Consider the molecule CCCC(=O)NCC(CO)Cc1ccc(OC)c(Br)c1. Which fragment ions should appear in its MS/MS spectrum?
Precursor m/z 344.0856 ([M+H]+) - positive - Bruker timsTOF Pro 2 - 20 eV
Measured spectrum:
m=100.0768 h=2 C5H10NO+
m=159.0819 h=2 C11H11O+
m=160.0889 h=17 C11H12O+
m=198.9757 h=23 C8H8BrO+
m=239.0073 h=22 C11H12BrO+
m=256.0340 h=28 C11H15BrNO+
m=274.0450 h=100 C11H17BrNO2+
m=326.0756 h=63 C15H21BrNO2+
m=344.0867 h=45 C15H23BrNO3+
